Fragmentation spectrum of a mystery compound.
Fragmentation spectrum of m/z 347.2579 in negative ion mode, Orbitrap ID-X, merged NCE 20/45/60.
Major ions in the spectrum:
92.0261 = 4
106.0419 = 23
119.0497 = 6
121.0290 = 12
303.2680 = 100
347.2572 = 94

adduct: [M-H]-
neutral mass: 348.2664
precursor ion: C22H35O3-
formula: C22H36O3
rdbe: 5
np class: Polyketides > Aromatic polyketides > Catechols with side chains
smiles: CCCCCCCCCCCCCCCc1cccc(O)c1C(=O)O
name: Anacardic acid
main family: Anacardiaceae
